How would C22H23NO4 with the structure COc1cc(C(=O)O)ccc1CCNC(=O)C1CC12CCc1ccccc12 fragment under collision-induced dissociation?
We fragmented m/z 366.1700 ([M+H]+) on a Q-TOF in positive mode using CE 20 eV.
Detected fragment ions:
mz	relative abundance	ion
149.0598	9.7	C9H9O2+
153.0706	9.1	C12H9+
161.0603	9.7	C10H9O2+
171.0810	100.0	C12H11O+
178.0872	15.9	C10H12NO2+
196.0983	10.4	C10H14NO3+
348.1601	7.0	C22H22NO3+
366.1713	30.1	C22H24NO4+
Ion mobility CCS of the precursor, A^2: 185.9
